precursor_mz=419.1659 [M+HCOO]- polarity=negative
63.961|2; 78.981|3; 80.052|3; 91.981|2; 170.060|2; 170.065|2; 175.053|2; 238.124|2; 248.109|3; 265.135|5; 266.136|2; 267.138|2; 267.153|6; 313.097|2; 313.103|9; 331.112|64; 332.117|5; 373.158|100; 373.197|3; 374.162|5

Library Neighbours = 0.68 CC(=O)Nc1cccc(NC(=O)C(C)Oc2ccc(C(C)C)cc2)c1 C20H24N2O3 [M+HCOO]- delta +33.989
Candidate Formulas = C20H26N2O3S (+3.4 ppm), C14H26ClF3N4O2 (-5.2 ppm), C15H26F4N2O2S (+6.9 ppm); 90 CHNOPSFCl formulas within 10 ppm
Formula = C20H26N2O3S
Fragments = 373.158 C20H25N2O3S-; 331.112 C17H19N2O3S-; 313.103 C17H17N2O2S-; 265.135 C17H17N2O-; 80.052 C5H6N-
Neutral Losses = CH2O2 (formic acid from the adduct) to 373.158
Rdbe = 9
Groups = amide, sulfonamide, benzene ring, piperidine
Smiles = CC(C)S(=O)(=O)NCC1CCCN(C(=O)c2cccc3ccccc23)C1
Instrument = Bruker timsTOF Pro 2
Collision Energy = 40 eV
Ccs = 199.5
